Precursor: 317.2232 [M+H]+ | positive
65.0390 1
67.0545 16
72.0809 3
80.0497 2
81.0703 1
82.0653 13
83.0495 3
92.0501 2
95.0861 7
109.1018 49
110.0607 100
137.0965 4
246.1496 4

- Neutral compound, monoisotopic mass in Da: 316.2151
- Proposed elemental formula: C19H28N2O2
- Formula, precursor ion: C19H29N2O2+
- Major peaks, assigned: 110.0607 C6H8NO+; 109.1018 C8H13+; 67.0545 C5H7+
- Which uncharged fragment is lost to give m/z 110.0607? C13H21NO
- Structural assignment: C12CCC(C1)CC2CC(=O)NCC(c1ccco1)N1CCCC1
- Instrument: Bruker timsTOF Pro 2
- CE: 40 eV
- Collision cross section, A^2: 181.0
